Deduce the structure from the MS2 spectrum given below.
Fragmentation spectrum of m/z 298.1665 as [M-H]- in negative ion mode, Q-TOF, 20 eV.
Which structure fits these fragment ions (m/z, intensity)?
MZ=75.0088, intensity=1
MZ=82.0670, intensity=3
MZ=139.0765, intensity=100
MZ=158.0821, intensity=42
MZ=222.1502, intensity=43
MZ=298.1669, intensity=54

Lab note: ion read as [M-H]-, so M = 298.1665 + 1.0073 = 299.1738 Da.
10 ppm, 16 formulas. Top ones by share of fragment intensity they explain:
C15H25NO5 +1.7 ppm, 100%
C16H21N5O -2.8 ppm, 77%
C13H22FN5O2 -6.6 ppm, 100%
C14H26N3O2P -8.3 ppm, 78%
Coverage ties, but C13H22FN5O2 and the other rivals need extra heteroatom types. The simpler C15H25NO5 is right (+1.7 ppm; RDBE 4).
Subformula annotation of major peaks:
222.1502 C13H20NO2-, loss of C2H4O3
158.0821 C7H12NO3-, loss of C8H12O2
139.0765 C8H11O2-, loss of C7H13NO3
82.0670 C5H8N-, loss of C10H16O5
Give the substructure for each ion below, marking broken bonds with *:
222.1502 *CC1(*)CCCN1C(=O)CCC1CCOCC1
158.0821 *N1CCCC1(COC)C(=O)O
139.0765 *C(=O)CCC1CCOCC1
Identity: 2-(methoxymethyl)-1-[3-(oxan-4-yl)propanoyl]pyrrolidine-2-carboxylic acid, C15H25NO5, structure COCC1(C(=O)O)CCCN1C(=O)CCC1CCOCC1.
